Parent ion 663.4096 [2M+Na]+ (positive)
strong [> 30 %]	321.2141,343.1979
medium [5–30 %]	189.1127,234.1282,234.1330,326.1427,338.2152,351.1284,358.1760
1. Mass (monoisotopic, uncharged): 320.2100
2. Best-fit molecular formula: C18H28N2O3
3. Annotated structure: CCc1ccc(C(NC(=O)N2CCOC(CO)C2)C(C)C)cc1
4. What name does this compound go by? N-[1-(4-ethylphenyl)-2-methylpropyl]-2-(hydroxymethyl)morpholine-4-carboxamide
5. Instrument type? Bruker timsTOF Pro 2
6. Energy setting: 40 eV
7. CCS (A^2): 246.4
